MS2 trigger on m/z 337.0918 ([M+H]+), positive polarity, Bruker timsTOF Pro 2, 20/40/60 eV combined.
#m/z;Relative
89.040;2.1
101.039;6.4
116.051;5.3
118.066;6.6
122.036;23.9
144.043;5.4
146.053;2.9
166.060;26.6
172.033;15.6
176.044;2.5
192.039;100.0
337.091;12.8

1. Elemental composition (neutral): C15H11F3N4O2
2. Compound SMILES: C#Cc1cccc(NC(=O)C(=O)Nc2ccn(CC(F)(F)F)n2)c1
